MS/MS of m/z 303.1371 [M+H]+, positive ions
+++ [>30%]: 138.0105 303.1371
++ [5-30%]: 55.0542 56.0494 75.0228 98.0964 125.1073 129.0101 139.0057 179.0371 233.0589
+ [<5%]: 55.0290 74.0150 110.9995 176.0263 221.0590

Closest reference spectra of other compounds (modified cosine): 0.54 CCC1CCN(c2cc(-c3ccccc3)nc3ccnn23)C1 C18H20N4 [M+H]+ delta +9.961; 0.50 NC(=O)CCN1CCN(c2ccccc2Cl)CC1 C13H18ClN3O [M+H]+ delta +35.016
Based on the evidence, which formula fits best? C16H19ClN4
Functional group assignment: benzene ring; piperidine; aryl chloride
Structure, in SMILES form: c1(Cl)cccc(-c2nnc(C)c(N3CCC(C)CC3)n2)c1
What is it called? 3-(3-chlorophenyl)-6-methyl-5-(4-methylpiperidin-1-yl)-1,2,4-triazine
MS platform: Orbitrap ID-X, MSn scans merged into one pseudo-MS2
Energy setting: merged NCE 20/40/60
